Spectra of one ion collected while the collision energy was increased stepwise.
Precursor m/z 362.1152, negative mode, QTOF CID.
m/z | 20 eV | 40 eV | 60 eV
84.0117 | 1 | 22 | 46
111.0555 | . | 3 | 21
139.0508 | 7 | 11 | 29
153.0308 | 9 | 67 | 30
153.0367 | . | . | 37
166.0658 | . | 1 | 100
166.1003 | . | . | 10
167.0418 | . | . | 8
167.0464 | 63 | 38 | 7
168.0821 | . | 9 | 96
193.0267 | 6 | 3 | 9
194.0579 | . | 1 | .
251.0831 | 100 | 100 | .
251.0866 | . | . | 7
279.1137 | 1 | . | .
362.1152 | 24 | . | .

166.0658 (C12H8N-) becomes the base peak at high energy, while 251.0831 (C15H11N2O2-) holds that role at low energy.
Adduct:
[M-H]-
What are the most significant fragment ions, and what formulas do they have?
251.0831 C15H11N2O2-; 168.0821 C12H10N-; 167.0464 C7H7N2O3-; 166.0658 C12H8N-; 153.0308 C6H5N2O3-; 139.0508 C6H7N2O2-; 111.0555 C5H7N2O-
Candidate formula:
C20H17N3O4
Any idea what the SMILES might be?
O=C1C(=O)N(C2CC2)C(=O)N1CC(=O)Nc1ccccc1-c1ccccc1
